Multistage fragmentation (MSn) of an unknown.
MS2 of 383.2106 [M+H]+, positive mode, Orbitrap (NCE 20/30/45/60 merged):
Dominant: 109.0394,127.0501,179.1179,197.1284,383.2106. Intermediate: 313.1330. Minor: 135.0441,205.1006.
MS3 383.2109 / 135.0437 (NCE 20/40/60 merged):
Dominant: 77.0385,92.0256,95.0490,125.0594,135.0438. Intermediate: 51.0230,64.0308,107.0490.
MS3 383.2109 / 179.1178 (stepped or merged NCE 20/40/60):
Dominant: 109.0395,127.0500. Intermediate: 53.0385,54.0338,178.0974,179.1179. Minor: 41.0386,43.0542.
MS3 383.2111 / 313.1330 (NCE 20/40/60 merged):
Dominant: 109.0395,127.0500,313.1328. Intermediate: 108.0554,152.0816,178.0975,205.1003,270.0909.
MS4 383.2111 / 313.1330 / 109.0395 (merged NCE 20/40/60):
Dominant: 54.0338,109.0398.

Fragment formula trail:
C18H31N4O3S+, minus C8H16N2O2S gives C10H15N2O+
C18H31N4O3S+, minus C5H10 gives C13H21N4O3S+, minus C8H16N2O2S gives C5H5N2O+
Formula: C18H30N4O3S
Smiles: C1CC(N2CCN(C(=O)c3cc(C)n(C(CC)CC)n3)CC2)CS1(=O)=O
